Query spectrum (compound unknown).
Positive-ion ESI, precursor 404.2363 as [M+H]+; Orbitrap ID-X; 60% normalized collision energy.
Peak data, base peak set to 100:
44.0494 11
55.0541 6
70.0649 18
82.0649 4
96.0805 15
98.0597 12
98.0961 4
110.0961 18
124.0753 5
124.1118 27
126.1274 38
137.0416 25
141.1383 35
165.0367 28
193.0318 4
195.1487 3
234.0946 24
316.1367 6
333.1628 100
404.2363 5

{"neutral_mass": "403.2293", "precursor_ion": "C22H34N3O2S+", "fragments": "333.1628 C18H25N2O2S+, 234.0946 C13H16NOS+, 165.0367 C9H9OS+, 141.1383 C8H17N2+, 137.0416 C8H9S+, 126.1274 C8H16N+, 124.1118 C8H14N+, 110.0961 C7H12N+", "neutral_losses": "C4H9N (pyrrolidine) to 333.1628", "diagnostic_ions": "70.0649 = pyrrolinium (proline/pyrrolidine immonium)", "formula": "C22H33N3O2S", "rdbe": "8", "groups": "amide; tertiary amine; piperidine; pyrrolidine; thiophene", "smiles": "CN1CCC(CCNC(=O)C2CCc3sc(C(=O)N4CCCC4)cc3C2)CC1"}
